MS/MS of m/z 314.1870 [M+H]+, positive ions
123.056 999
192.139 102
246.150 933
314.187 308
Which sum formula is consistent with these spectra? C18H23N3O2
What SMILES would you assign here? COc1ccc2c(c1)C(C)CN(C(=O)CCn1cccn1)CC2
Compound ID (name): 1-(8-methoxy-1-methyl-2,3,4,5-tetrahydro-1H-3-benzazepin-3-yl)-3-(1H-pyrazol-1-yl)propan-1-one
Instrument: Bruker timsTOF Pro 2
CE: 20 eV
CCS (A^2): 169.5
